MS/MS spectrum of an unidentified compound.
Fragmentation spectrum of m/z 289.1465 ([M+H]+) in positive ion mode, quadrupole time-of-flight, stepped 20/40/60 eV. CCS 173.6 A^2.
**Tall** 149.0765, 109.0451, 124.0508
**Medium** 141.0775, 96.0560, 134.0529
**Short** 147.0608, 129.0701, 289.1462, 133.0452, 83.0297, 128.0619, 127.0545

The [M+H]+ assignment implies a neutral mass of 289.1465 - 1.0073 = 288.1392 Da.
We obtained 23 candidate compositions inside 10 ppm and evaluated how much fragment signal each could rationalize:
C12H18F2N4O2 -1.9 ppm, 95%
C15H17FN4O +2.0 ppm, 100%
C12H21FN4OS -9.7 ppm, 95%
Formula C15H17FN4O matches the most product ion signal (+2.0 ppm, 9 rings plus double bonds).
Observed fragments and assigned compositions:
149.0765 C10H10F+, loss of C5H8N4O
147.0608 C10H8F+, loss of C5H10N4O
141.0775 C5H9N4O+, loss of C10H9F
134.0529 C9H7F+, loss of C6H11N4O
133.0452 C9H6F+, loss of C6H12N4O
129.0701 C10H9+, loss of C5H9FN4O
124.0508 C5H6N3O+, loss of C10H12FN
109.0451 C7H6F+, loss of C8H12N4O; fluorobenzyl
96.0560 C4H6N3+, loss of C11H12FNO
The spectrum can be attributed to N-[(1R)-7-fluoro-1,2,3,4-tetrahydronaphthalen-1-yl]-3-(4H-1,2,4-triazol-3-yl)propanamide, C15H17FN4O, O=C(CCc1nnc[nH]1)NC1CCCc2ccc(F)cc21.
